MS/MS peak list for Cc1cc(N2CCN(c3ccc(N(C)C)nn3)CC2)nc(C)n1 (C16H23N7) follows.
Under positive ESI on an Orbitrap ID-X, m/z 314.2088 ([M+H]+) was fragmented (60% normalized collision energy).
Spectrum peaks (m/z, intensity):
Abundant [above 30% of base peak]: 191.129 [C10H15N4+], 165.113 [C8H13N4+], 150.102 [C8H12N3+], 148.087 [C8H10N3+], 122.071 [C6H8N3+]
Less abundant [5-30%]: 176.118 [C10H14N3+], 123.091, 121.076 [C7H9N2+], 109.076 [C6H9N2+], 107.060 [C6H7N2+], 105.069, 44.049 [C2H6N+]
